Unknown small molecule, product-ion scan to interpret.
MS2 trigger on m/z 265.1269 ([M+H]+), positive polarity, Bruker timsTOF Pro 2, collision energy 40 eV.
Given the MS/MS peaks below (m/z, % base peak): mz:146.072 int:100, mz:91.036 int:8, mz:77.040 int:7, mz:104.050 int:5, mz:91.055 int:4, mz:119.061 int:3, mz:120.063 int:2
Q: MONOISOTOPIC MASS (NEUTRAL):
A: 264.1187
Q: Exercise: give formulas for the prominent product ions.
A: 146.072 C8H8N3+; 91.036 C4H5F2+; 77.040 C6H5+
Q: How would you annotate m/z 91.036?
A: C4H5F2+
Q: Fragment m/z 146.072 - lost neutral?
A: C5H7F2N
Q: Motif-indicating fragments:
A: 77.040 = phenyl
Q: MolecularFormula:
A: C13H14F2N4
Q: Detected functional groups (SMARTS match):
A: secondary amine, benzene ring
Q: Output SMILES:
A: FC1(F)CC1CNCc1nncn1-c1ccccc1
